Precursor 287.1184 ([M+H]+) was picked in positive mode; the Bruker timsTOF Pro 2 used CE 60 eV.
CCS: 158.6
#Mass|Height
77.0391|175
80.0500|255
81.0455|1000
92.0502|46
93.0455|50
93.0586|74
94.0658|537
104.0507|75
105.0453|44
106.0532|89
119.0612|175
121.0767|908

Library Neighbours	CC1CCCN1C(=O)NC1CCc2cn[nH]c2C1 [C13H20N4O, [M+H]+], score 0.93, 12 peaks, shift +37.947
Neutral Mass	286.1100
Candidate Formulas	C9H23N2O4PS (-1.7 ppm), C16H15FN2O2 (-2.2 ppm), C10H23ClN2O3S (-2.3 ppm), C11H18N4O3S (+4.1 ppm); 32 CHNOPSFCl formulas within 10 ppm
Formula	C11H18N4O3S
Fragments	121.0767 C7H9N2+, 119.0612 C7H7N2+, 94.0658 C6H8N+, 81.0455 C4H5N2+, 80.0500 C5H6N+
Rdbe	5
Smiles	CCS(=O)(=O)NCC(=O)N1CCCC1c1ccn[nH]1
